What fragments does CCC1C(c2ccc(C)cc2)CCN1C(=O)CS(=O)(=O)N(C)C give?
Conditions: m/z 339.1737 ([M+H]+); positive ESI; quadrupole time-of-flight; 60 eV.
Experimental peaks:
105.070	100
131.086	66
91.055	45
116.063	23
129.070	20
115.055	16
117.070	15
79.055	14
Collision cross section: 182.8
